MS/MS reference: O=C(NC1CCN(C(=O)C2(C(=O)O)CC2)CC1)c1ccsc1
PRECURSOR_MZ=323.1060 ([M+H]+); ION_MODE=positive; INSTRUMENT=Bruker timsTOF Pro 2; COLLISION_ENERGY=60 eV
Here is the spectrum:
high [over 30%]: 110.990 [C5H3OS+]
mid [5 to 30%]: 82.995 [C4H3S+] 95.013 [C5H3O2+] 97.029 [C5H5O2+] 112.986
low [up to 5%]: 84.081 [C5H10N+] 69.033 [C4H5O+] 85.011 [C4H5S+] 113.023 [C5H5O3+]
CCS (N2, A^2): 169.9
